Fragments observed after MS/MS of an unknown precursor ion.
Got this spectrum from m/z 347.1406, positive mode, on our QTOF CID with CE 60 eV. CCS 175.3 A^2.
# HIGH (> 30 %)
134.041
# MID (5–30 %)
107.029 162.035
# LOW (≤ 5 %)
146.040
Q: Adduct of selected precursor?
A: [M+H]+
Q: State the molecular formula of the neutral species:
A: C18H19FN2O4
Q: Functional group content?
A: carboxylic acid; amide; benzene ring; pyridine; piperidine; aryl fluoride
Q: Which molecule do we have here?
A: 3-[1-(7-fluoro-2-oxo-1,2-dihydroquinoline-4-carbonyl)piperidin-3-yl]propanoic acid
Q: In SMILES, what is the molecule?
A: O=C(O)CCC1CCCN(C(=O)c2cc(=O)[nH]c3cc(F)ccc23)C1
